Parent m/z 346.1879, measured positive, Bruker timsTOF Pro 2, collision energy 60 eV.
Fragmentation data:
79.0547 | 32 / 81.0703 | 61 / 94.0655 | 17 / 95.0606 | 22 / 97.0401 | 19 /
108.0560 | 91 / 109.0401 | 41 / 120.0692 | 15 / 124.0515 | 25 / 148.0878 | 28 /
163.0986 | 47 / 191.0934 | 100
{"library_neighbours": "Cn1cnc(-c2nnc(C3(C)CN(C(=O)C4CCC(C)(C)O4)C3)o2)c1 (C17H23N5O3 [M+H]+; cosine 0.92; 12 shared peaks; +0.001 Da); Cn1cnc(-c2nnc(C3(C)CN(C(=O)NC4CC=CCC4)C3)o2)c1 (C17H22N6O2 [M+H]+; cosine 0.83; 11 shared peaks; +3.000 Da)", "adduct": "[M+H]+", "candidate_formulas": "C10H29ClN7O2P (-0.8 ppm), C17H23N5O3 (+1.5 ppm), C14H27ClF3N3O (+3.3 ppm), C11H25F2N5O5 (-5.1 ppm); 37 CHNOPSFCl formulas within 10 ppm", "formula": "C17H23N5O3", "smiles": "CCC1CCC(C(=O)N2CC(C)(c3nnc(-c4cn(C)cn4)o3)C2)O1"}
